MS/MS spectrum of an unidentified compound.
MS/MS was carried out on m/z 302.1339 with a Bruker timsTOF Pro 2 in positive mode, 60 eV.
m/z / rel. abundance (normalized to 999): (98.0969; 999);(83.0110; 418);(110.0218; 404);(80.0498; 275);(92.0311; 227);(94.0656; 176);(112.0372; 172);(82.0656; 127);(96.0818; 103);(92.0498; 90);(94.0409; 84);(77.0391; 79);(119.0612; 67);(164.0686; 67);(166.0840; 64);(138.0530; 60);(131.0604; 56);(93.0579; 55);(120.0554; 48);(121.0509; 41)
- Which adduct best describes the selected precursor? [M+H]+
- Give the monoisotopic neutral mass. 301.1263
- Determine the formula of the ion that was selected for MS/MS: C11H15F3N7+
- m/z 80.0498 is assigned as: C5H6N+
- Elemental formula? C11H14F3N7
- SMILES: FC(F)(F)CN1CCC(CNc2ccc3nnnn3n2)C1
- Best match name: N-{[1-(2,2,2-trifluoroethyl)pyrrolidin-3-yl]methyl}-[1,2,3,4]tetrazolo[1,5-b]pyridazin-6-amine
